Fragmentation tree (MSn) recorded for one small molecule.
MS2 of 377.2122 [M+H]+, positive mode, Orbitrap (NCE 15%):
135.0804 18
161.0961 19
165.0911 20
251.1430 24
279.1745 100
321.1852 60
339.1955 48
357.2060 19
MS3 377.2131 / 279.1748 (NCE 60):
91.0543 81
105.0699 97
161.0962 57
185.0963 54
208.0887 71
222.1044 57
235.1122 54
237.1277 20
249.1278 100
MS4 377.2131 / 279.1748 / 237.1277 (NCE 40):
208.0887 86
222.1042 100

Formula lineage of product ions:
C22H30FO4+, minus C2H7FO3 gives C20H23O+, minus C3H6 gives C17H17O+
Anyone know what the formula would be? C22H29FO4. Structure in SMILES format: CC(=O)C1(O)CCC2C3CC(C)C4=CC(=O)C=CC4(C)C3(F)C(O)CC21C. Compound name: fluorometholone.
